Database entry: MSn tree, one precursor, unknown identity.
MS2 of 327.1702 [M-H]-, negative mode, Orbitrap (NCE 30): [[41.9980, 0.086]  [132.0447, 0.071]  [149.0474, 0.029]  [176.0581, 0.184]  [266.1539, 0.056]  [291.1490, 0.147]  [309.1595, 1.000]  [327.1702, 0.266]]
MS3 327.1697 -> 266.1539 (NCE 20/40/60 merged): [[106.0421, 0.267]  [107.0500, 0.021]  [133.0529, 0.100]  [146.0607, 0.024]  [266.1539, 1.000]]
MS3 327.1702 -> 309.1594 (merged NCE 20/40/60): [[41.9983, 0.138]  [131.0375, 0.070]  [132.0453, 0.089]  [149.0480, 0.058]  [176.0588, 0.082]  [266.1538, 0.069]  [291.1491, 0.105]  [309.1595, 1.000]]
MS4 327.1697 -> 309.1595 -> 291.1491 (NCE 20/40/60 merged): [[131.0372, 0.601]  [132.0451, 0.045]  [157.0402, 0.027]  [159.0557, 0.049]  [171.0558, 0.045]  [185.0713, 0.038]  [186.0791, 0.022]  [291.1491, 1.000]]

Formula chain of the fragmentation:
C19H23N2O3- -(CH3NO2)-> C18H20NO-
C19H23N2O3- -(H2O)-> C19H21N2O2- -(H2O)-> C19H19N2O-
- State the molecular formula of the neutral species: C19H24N2O3
- Translate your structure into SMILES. CC(CCc1ccccc1)NCC(O)c1ccc(O)c(C(N)=O)c1
- Which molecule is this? labetalol
